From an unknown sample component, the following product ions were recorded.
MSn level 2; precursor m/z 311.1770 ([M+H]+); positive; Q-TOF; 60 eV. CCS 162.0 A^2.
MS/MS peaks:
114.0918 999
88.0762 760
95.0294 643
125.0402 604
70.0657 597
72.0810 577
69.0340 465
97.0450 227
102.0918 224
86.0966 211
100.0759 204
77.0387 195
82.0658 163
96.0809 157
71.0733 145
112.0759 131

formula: C16H23FN2O3
rdbe: 6
smiles: CN1CCOC(CNC(=O)CCCOc2cccc(F)c2)C1
